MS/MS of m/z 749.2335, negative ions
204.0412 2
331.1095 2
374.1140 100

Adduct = [2M-H]-
Formula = C21H17N3O4
Smiles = c1(Oc2ccccc2)cccc(C(=O)Nc2cc(C(N)=O)cc(C(N)=O)c2)c1
Instrument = Bruker timsTOF Pro 2
Collision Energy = 20/40/60 eV combined
Ccs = 264.6
